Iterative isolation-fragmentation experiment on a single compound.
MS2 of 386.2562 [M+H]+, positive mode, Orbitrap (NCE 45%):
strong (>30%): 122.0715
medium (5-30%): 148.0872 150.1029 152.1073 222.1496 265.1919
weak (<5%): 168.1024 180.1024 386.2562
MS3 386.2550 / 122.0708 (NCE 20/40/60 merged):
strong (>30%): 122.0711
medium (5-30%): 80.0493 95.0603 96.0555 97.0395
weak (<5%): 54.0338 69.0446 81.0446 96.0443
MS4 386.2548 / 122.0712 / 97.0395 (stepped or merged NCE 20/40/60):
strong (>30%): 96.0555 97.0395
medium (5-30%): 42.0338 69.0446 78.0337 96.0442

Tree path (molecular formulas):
C21H32N5O2+, minus C15H24N2O2 gives C6H8N3+
formula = C21H31N5O2
smiles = C1CN(CCCCN2C(=O)CC3(CCCC3)CC2=O)CCN1c1ncccn1
name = buspirone
